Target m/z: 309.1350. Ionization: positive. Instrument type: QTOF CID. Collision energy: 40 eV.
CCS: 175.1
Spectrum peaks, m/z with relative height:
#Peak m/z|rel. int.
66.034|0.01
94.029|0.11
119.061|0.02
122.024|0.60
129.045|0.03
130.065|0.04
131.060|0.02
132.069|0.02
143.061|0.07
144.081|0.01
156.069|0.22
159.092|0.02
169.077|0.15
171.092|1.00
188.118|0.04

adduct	[M+H]+
formula	C17H16N4O2
name	N-[(1-cyclopropyl-1H-1,3-benzodiazol-2-yl)methyl]-6-hydroxypyridine-3-carboxamide
smiles	O=C(NCc1nc2ccccc2n1C1CC1)c1ccc(O)nc1
